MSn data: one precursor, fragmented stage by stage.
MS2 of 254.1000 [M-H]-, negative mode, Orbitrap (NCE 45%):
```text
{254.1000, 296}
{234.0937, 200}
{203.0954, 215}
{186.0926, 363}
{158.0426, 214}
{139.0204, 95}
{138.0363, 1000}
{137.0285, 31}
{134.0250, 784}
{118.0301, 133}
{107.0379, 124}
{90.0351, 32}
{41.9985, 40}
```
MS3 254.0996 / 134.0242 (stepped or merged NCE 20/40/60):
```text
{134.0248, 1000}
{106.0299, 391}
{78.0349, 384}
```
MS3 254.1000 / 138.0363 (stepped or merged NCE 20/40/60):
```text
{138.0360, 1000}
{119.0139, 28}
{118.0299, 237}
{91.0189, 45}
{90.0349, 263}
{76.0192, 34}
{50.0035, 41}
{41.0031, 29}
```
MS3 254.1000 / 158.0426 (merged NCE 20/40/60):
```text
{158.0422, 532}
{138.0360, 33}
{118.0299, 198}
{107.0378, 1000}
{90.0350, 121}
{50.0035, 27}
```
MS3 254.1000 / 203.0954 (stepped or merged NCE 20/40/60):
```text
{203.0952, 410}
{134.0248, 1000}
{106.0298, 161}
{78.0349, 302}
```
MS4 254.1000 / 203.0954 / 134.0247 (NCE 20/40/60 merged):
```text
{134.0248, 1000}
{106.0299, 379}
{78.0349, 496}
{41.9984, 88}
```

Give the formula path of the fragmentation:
C13H14F2NO2-, minus C6H10F2 gives C7H4NO2-
C13H14F2NO2-, minus C6H9FO gives C7H5FNO-
C13H14F2NO2-, minus C6H8O gives C7H6F2NO-
C13H14F2NO2-, minus CHF2 gives C12H13NO2-, minus C5H9 gives C7H4NO2-
{"formula": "C13H15F2NO2", "smiles": "O=C(Nc1ccc(OC(F)F)cc1)C1CCCC1"}
